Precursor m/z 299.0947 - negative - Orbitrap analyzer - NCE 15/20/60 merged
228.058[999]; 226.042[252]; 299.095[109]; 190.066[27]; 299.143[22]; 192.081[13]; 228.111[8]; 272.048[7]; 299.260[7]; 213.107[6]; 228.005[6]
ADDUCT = [M-H]-
FORMULA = C17H17ClN2O
NAME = 6-chloro-N-ethyl-4-methyl-4-phenyl-3,1-benzoxazin-2-amine
SMILES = c1cccc(C2(C)OC(=NCC)Nc3ccc(Cl)cc32)c1
